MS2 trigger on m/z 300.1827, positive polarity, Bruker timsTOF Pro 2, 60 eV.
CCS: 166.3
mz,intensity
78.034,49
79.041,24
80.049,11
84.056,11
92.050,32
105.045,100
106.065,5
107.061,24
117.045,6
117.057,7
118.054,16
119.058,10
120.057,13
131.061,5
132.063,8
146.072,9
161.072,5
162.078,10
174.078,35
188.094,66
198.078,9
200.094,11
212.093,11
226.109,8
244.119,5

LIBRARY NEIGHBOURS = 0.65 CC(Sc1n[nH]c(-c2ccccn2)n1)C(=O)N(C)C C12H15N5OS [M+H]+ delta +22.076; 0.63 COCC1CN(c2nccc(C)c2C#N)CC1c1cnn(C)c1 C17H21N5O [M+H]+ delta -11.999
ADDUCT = [M+H]+
FORMULA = C16H21N5O
GROUPS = pyridine
SMILES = CCn1c(-c2ccccn2)nnc1N1CCOCC2(CC2)C1
NAME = 8-[4-ethyl-5-(pyridin-2-yl)-4H-1,2,4-triazol-3-yl]-5-oxa-8-azaspiro[2.6]nonane
